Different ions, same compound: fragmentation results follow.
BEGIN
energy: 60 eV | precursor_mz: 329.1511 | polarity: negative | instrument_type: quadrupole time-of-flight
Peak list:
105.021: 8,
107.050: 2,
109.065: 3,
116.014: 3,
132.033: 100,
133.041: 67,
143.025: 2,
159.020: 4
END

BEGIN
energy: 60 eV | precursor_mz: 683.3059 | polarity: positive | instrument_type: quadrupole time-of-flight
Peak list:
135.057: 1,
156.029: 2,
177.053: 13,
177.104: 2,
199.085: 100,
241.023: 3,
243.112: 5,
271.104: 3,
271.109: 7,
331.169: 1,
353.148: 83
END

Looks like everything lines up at 330.1584 from 329.1511 as [M-H]-; 330.1583 from 683.3059 as [2M+Na]+ neutral.
1. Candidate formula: C18H22N2O4
2. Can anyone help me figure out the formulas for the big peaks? from the [M-H]- precursor, 159.020 C8H3N2O2-, 133.041 C7H5N2O-, 132.033 C7H4N2O-, 109.065 C7H9O-
3. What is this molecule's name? 1-({[5-cyano-2-(propan-2-yloxy)phenyl]carbamoyl}methyl)cyclopentane-1-carboxylic acid
4. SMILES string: CC(C)Oc1ccc(C#N)cc1NC(=O)CC1(C(=O)O)CCCC1
